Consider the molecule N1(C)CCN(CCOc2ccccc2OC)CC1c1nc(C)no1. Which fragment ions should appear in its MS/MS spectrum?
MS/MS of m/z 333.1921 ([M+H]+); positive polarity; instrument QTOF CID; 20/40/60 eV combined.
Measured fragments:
97.0766=0.102 (C5H9N2+)|98.0844=0.263 (C5H10N2+)|111.0922=0.036 (C6H11N2+)|125.1080=0.055 (C7H13N2+)|206.1180=0.037 (C12H16NO2+)|234.1372=0.052 (C13H18N2O2+)|249.1612=1.000 (C14H21N2O2+)|333.1927=0.228 (C17H25N4O3+)
